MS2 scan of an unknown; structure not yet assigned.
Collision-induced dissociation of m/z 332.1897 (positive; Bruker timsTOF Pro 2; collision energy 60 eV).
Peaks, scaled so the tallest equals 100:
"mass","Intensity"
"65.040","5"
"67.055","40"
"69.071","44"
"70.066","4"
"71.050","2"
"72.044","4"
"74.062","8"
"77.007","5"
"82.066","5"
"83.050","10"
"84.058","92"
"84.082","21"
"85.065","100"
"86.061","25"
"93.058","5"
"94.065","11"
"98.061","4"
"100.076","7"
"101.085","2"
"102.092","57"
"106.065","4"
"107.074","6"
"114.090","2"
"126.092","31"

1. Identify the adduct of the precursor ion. [M+H]+
2. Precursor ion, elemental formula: C16H30NO4S+
3. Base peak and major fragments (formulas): 126.092 C7H12NO+; 102.092 C5H12NO+; 86.061 C4H8NO+; 85.065 C5H9O+; 84.082 C5H10N+; 84.058 C5H8O+; 69.071 C5H9+; 67.055 C5H7+
4. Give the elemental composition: C16H29NO4S
5. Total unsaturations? 3
6. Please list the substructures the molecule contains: amide
7. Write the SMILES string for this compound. CC(C(=O)NCC1CCCO1)S(=O)(=O)C1CCC(C)(C)CC1
